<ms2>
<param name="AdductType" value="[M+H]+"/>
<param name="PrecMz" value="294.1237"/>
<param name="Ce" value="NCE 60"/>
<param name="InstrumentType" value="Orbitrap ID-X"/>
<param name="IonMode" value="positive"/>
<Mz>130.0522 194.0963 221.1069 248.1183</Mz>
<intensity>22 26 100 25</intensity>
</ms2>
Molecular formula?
C17H15N3O2
Structure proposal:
O=C(O)C(Cc1ccccc1)Nc1ncnc2ccccc12
Q: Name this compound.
3-phenyl-2-[(quinazolin-4-yl)amino]propanoicacid
